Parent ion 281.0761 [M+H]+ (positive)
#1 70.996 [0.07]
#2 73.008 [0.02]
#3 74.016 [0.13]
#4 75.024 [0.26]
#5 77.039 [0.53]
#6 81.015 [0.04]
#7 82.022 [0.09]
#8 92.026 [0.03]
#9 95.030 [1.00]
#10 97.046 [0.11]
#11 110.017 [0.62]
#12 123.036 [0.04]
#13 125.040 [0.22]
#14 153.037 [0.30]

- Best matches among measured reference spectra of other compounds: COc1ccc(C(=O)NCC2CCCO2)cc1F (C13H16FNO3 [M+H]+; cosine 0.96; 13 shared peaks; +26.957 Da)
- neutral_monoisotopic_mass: 280.0682
- From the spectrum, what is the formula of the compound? C13H13FN2O2S
- Precursor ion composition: C13H14FN2O2S+
- Structural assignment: COc1ccc(C(=O)NCc2csc(C)n2)cc1F
- Instrument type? Bruker timsTOF Pro 2
- Which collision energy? 60 eV
- CCS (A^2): 163.6
